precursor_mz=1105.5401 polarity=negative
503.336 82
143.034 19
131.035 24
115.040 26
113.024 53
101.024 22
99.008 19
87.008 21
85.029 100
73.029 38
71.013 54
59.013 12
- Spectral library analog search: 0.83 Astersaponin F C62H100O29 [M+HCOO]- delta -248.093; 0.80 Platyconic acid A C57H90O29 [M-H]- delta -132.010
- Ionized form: [M+HCOO]-
- Which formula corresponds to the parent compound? C52H84O22
- Structure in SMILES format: C1(O)C(O)CC2(C)C(C(O)CC3(C)C2CC=C2C4CC(C)(C)CCC4(C(=O)OC4OCC(O)C(O)C4OC4OC(C)C(OC5OCC(O)C(OC6OC(C)C(O)C(O)C6O)C5O)C(O)C4O)CCC23C)C1(C)CO
- MS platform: Orbitrap ID-X
- Collision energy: 60% (normalized)
